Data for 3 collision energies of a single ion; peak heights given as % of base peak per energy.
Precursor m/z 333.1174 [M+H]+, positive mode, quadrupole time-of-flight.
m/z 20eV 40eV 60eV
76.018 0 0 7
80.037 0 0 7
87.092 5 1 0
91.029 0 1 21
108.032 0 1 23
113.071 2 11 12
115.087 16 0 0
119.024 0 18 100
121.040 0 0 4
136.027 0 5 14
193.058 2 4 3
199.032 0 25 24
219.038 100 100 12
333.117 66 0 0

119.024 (C6H3N2O+) becomes the base peak at high energy, while 219.038 (C8H6F3N2O2+) holds that role at low energy.
1. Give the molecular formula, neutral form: C13H15F3N4O3
2. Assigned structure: CC1C(=O)NCCN1C(=O)Nc1ccnc(OCC(F)(F)F)c1
